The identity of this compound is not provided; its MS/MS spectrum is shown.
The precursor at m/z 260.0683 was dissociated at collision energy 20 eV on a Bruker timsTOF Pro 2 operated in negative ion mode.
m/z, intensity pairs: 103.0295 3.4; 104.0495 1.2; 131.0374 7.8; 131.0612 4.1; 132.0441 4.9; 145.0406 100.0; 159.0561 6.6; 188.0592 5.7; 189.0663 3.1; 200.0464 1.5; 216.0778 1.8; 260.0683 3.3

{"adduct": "[M-H]-", "formula": "C12H11N3O4", "smiles": "CN(CC(=O)O)C(=O)c1cc(-c2ccncc2)on1", "name": "2-{N-methyl-1-[5-(pyridin-4-yl)-1,2-oxazol-3-yl]formamido}acetic acid"}
